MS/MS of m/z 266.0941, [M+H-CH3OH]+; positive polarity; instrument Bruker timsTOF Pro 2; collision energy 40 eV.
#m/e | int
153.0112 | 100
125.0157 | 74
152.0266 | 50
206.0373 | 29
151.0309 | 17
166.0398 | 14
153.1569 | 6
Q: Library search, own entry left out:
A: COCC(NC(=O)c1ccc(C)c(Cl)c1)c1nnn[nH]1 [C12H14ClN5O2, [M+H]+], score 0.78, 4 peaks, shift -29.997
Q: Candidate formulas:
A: C15H20ClNO3 (-0.4 ppm), C10H17F2N3O5 (-2.0 ppm), C8H16F5N3O3 (+6.2 ppm), C14H17F2N3S (+6.4 ppm); 30 CHNOPSFCl formulas within 10 ppm
Q: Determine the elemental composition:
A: C15H20ClNO3
Q: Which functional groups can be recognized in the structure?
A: amide; methoxy; benzene ring; aryl chloride
Q: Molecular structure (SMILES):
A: COCC(NC(=O)c1ccc(Cl)cc1C)C1CCCO1
